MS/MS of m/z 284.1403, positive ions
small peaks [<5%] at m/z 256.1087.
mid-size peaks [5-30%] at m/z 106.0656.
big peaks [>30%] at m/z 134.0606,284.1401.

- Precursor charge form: [M+H]+
- Which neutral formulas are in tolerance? C11H20F3N3S (+0.1 ppm), C14H22NO3P (-2.5 ppm), C16H17N3O2 (+3.3 ppm), C13H21N3O2S (-8.6 ppm); 20 CHNOPSFCl formulas within 10 ppm
- Suggest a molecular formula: C16H17N3O2
- PRECURSOR_FORMULA: C16H18N3O2+
- Annotated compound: 4-[(4-cyclobutyl-6-oxo-1,6-dihydropyrimidin-1-yl)methyl]benzamide
- Enter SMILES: c1cc(Cn2cnc(C3CCC3)cc2=O)ccc1C(N)=O
- Instrument: Bruker timsTOF Pro 2
- Energy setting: 20 eV
- Collision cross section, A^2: 176.1
